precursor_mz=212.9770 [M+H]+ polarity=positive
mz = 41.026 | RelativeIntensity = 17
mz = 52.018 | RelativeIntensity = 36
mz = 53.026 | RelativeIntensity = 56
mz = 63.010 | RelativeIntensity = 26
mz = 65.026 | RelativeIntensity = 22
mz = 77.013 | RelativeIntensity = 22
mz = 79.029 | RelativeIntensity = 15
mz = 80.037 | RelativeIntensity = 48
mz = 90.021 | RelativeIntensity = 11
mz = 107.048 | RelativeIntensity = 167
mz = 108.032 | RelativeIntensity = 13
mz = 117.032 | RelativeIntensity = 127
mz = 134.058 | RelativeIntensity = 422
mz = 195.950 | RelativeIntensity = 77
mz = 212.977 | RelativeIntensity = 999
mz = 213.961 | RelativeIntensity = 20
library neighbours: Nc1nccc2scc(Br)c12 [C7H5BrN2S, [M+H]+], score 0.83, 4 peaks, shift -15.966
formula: C6H5BrN4
class: Organoheterocyclic compounds > Pyrrolopyrimidines
groups: pyrimidine; aryl bromide
smiles: Nc1[nH]cnc2ncc(Br)c1-2
instrument: Orbitrap ID-X, MSn scans merged into one pseudo-MS2
collision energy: stepped or merged NCE 20/40/60
